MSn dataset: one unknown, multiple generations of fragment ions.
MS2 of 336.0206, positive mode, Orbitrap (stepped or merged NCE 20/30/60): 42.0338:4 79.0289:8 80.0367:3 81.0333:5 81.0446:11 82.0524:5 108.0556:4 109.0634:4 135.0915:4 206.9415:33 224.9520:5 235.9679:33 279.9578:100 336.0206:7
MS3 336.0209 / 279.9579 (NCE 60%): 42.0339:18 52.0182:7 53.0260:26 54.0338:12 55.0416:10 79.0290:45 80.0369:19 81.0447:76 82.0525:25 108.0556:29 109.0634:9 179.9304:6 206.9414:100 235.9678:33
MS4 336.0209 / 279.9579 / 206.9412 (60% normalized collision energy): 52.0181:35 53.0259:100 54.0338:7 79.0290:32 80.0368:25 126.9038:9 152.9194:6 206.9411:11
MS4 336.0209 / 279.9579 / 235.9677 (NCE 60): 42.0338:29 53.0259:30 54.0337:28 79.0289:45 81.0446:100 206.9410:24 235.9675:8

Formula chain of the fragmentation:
C10H15IN3O2+, minus C4H8 gives C6H7IN3O2+, minus C2H3NO2 gives C4H4IN2+
C10H15IN3O2+, minus C4H8 gives C6H7IN3O2+, minus CO2 gives C5H7IN3+
ADDUCT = [M+H]+
FORMULA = C10H14IN3O2
SMILES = O(C(=O)N1Cc2[nH]nc(I)c2C1)C(C)(C)C
